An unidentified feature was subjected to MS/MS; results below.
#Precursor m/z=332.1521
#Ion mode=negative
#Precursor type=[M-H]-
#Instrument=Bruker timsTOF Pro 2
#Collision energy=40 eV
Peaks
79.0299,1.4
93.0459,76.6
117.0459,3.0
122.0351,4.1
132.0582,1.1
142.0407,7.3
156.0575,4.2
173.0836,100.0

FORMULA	C19H19N5O
SMILES	Cc1cc(NC(=O)NC2Cc3ccccc3C2)n(-c2ccccn2)n1
NAME	1-(2,3-dihydro-1H-inden-2-yl)-3-[3-methyl-1-(pyridin-2-yl)-1H-pyrazol-5-yl]urea
